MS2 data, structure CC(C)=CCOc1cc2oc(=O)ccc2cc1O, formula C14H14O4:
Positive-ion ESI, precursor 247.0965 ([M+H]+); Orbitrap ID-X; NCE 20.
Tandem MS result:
179.0339|1.000[C9H7O4+] 69.0695|0.051[C5H9+] 187.0015|0.039.
